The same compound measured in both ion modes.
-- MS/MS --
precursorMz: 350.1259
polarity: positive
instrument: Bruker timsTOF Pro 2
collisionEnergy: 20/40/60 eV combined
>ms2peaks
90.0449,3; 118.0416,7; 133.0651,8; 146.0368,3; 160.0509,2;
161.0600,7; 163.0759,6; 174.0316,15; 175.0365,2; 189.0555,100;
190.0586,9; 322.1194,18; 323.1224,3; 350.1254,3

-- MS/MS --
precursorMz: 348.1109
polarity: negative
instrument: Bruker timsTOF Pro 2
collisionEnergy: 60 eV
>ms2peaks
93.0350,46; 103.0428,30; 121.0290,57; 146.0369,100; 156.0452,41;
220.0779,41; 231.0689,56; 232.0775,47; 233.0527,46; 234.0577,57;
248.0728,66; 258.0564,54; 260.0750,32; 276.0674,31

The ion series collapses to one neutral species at 349.1186 from 350.1259 as [M+H]+; 349.1182 from 348.1109 as [M-H]-.
Q: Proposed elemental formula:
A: C18H15N5O3
Q: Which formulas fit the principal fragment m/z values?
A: from the [M-H]- precursor, 248.0728 C16H10NO2-, 234.0577 C15H8NO2-, 232.0775 C16H10NO-, 220.0779 C15H10NO-, 156.0452 C10H6NO-
Q: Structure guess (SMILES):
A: c1ccc(-c2nnn[nH]2)cc1NC(=O)c1c(C)oc2ccc(OC)cc12
